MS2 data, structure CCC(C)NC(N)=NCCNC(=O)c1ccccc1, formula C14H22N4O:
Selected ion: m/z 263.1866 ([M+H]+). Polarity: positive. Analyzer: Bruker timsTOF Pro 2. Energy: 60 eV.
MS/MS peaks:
105.034 100
77.040 97
148.077 8
CCS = 167.6
